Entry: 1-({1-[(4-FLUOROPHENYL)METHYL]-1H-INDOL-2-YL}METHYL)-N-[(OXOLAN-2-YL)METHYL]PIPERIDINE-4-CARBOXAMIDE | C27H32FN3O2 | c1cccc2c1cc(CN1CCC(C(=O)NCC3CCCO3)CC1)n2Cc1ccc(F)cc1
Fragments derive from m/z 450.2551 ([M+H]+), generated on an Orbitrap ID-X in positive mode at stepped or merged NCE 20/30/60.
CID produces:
57.0695 30 C4H9+
109.0443 207 C7H6F+
218.0965 78 C16H12N+
221.0762 48 C16H10F+
223.0794 80 C15H10FN+
236.0871 117 C16H11FN+
238.1028 999 C16H13FN+
271.1553 21
324.1183 47
450.2554 30 C27H33FN3O2+
